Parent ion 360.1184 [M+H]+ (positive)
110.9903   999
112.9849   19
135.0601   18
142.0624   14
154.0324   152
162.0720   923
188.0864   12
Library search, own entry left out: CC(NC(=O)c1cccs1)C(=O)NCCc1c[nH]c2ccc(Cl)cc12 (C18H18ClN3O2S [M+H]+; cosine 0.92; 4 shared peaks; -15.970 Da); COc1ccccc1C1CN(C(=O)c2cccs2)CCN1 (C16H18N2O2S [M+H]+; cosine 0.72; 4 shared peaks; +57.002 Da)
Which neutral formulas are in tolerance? C18H18FN3O2S (+2.1 ppm), C16H23FNO3PS (-2.5 ppm), C9H22ClN7O4S (-8.7 ppm), C16H17F4N3S (+8.9 ppm); 93 CHNOPSFCl formulas within 10 ppm
Formula: C18H18FN3O2S
Does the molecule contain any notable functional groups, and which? amide; benzene ring; indole; thiophene; aryl fluoride
Any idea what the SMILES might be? CC(NC(=O)c1cccs1)C(=O)NCCc1c[nH]c2cc(F)ccc12
Instrument: Bruker timsTOF Pro 2
Collision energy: 40 eV
CCS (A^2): 174.1
